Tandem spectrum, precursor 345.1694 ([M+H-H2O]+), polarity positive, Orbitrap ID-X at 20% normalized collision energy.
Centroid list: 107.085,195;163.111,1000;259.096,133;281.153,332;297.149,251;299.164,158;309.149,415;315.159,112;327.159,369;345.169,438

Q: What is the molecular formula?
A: C20H26O6
Q: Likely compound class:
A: Lipids and lipid-like molecules > Prenol lipids
Q: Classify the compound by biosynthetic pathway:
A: Terpenoids; Diterpenoids; Secokaurane diterpenoids
Q: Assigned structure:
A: C1(O)CC2CC3(C(=O)OC4CCC(C)(C)C5C(O)OCC45C13)C(=O)C2=C
Q: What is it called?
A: Nodosin
Q: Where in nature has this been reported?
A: Isodon sculponeatus, Isodon japonicus, among others
